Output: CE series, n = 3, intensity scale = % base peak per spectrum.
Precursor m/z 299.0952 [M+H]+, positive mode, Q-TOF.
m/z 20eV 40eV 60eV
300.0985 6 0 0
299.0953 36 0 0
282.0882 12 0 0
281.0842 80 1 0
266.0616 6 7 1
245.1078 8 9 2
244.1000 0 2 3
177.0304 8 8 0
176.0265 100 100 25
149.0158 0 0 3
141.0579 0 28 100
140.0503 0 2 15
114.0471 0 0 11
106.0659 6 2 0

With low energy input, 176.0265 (C10H7ClN+) is the prominent product ion; with high energy input, 141.0579 (C10H7N+) is.
- So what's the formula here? C17H15ClN2O
- Canonical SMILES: OCc1cccc(NCc2cc(Cl)cc3cccnc23)c1
